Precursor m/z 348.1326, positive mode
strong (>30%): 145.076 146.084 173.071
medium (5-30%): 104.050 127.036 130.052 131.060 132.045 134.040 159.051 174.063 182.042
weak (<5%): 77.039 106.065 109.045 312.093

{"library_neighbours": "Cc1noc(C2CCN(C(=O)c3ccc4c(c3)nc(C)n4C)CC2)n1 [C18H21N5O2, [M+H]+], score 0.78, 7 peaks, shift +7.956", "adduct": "[M+H]+", "formula": "C18H16F3N3O", "fragments": "182.042 C9H6F2NO+, 173.071 C10H9N2O+, 146.084 C9H10N2+, 145.076 C9H9N2+, 131.060 C8H7N2+", "smiles": "Cc1ccc(NC(=O)c2ccc3c(c2)nc(C)n3C)cc1C(F)(F)F", "name": "1,2-dimethyl-N-[4-methyl-3-(trifluoromethyl)phenyl]-1H-1,3-benzodiazole-5-carboxamide", "instrument": "Bruker timsTOF Pro 2", "collision_energy": "60 eV", "ccs": "187.7"}
